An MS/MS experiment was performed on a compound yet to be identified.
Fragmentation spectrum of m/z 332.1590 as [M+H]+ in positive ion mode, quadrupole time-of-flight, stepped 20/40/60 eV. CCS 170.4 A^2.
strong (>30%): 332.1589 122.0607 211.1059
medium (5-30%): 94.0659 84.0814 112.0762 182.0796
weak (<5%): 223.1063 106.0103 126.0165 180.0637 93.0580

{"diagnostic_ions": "84.0814 = tetrahydropyridinium (piperidine type)", "formula": "C15H20F3N3O2", "smiles": "Cc1ccc(O)c(CN2CCCC(C(=O)NCC(F)(F)F)C2)n1"}
